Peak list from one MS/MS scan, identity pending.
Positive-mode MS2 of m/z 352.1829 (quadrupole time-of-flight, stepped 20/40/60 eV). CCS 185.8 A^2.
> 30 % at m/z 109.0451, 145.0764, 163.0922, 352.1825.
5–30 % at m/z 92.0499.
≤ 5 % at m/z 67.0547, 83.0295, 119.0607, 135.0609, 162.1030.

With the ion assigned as [M+H]+, the free molecule has mass 352.1829 - 1.0073 = 351.1756.
Accurate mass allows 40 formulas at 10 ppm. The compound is C21H22FN3O (+2.7 ppm, 12 rings plus double bonds).
Fragment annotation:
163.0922 C11H12F+, loss of C10H11N3O
162.1030 C9H12N3+, loss of C12H11FO
145.0764 C9H9N2+, loss of C12H14FNO
109.0451 C7H6F+, loss of C14H17N3O; fluorobenzyl
92.0499 C6H6N+, loss of C15H17FN2O
Fragment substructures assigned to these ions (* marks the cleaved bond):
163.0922 *C1(c2ccc(F)cc2)CCCC1
162.1030 *NC(C)c1nc2ccccc2[nH]1
145.0764 *C(C)c1nc2ccccc2[nH]1
This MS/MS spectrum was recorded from CC(NC(=O)C1(c2ccc(F)cc2)CCCC1)c1nc2ccccc2[nH]1, which has the formula C21H22FN3O.
